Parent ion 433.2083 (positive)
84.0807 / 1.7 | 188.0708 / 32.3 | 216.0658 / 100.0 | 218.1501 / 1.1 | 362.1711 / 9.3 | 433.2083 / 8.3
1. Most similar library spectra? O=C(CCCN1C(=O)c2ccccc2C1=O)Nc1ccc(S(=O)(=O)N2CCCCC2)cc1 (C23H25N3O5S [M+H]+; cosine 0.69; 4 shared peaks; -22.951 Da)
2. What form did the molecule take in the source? [M+H]+
3. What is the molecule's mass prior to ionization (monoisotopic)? 432.2009
4. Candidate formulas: C21H28N4O6 (+0.3 ppm), C17H32F4N4S2 (+1.3 ppm), C21H31ClF2N2O3 (+4.4 ppm); 71 CHNOPSFCl formulas within 5 ppm
5. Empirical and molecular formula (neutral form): C21H28N4O6
6. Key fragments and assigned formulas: 362.1711 C18H24N3O5+; 216.0658 C12H10NO3+; 188.0708 C11H10NO2+
7. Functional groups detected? carboxylic acid; amide; primary amine; aniline nitrogen; benzene ring
8. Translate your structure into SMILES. Cc1c(CC(=O)NCCCCC(NC(=O)C(C)N)C(=O)O)c(=O)oc2cc(N)ccc12
9. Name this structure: D-Ala-Lys-AMCA
10. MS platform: Orbitrap ID-X
11. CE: NCE 20
